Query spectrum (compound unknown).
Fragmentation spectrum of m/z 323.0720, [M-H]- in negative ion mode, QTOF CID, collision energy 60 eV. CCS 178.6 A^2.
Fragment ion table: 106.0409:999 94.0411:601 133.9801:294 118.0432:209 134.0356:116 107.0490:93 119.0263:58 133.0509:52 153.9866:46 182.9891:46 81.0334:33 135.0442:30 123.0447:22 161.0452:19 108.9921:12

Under [M-H]-, neutral M equals 323.0720 + 1.0073 = 324.0793 Da.
Tolerance 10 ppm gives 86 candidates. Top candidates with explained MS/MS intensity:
C15H12N6OS -0.2 ppm, 100%
C9H11F3N6O4 -0.3 ppm, 100%
C14H14ClFN4O2 +1.1 ppm, 100%
C10H12F4N6S +3.9 ppm, 100%
C14H16N2O5S +4.0 ppm, 100%
C14H14ClFN4O2 and C15H12N6OS tie on the fragments. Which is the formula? C14H14ClFN4O2 (+1.1 ppm, RDBE 9).
Annotated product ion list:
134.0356 C6H4N3O-, loss of C8H9ClFNO
133.9801 C7HClN-, loss of C7H12FN3O2
133.0509 C6H5N4-, loss of C8H8ClFO2
106.0409 C5H4N3-, loss of C9H9ClFNO2
94.0411 C4H4N3-, loss of C10H9ClFNO2
Here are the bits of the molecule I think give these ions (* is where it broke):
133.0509 *C1CC(c2ncn[nH]2)N(*)C1
94.0411 *CC(*)c1ncn[nH]1
The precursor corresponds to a C14H14ClFN4O2 species with structure C1C(OC)CN(C(=O)c2cc(F)cc(Cl)c2)C1c1ncn[nH]1.
